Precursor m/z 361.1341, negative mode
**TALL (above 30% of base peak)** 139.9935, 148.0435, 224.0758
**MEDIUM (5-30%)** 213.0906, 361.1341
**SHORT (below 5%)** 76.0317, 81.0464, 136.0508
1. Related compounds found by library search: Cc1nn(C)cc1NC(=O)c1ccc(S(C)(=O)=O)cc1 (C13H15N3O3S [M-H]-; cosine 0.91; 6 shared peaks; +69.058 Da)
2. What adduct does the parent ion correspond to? [M-H]-
3. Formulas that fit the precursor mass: C17H22N4O3S (+0.3 ppm), C18H28Cl2O3 (-0.5 ppm), C16H27ClN2O3S (-4.7 ppm); 91 CHNOPSFCl formulas within 10 ppm
4. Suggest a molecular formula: C17H22N4O3S
5. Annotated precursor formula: C17H21N4O3S-
6. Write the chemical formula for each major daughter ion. 224.0758 C11H14NO2S-, 148.0435 C5H10NO2S-, 81.0464 C4H5N2-, 76.0317 C6H4-
7. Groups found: amide, sulfonamide, benzene ring, piperidine, pyrazole
8. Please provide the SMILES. Cn1nccc1CNC(=O)c1ccc(S(=O)(=O)N2CCCCC2)cc1
9. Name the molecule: N-[(1-methyl-1H-pyrazol-5-yl)methyl]-4-(piperidine-1-sulfonyl)benzamide
10. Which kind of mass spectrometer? Bruker timsTOF Pro 2
11. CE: 40 eV
12. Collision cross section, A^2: 193.5
